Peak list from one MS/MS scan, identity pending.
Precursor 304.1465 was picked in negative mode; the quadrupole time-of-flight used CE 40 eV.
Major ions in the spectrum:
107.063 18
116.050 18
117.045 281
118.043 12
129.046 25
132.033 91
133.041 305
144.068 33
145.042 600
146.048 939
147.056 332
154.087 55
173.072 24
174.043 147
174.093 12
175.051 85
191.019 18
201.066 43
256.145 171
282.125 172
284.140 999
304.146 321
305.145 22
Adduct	[M-H]-
Formula	C16H20FN3O2
Smiles	CC(C(=O)N1CC(=O)Nc2ccccc21)N1CCC(C)(F)C1
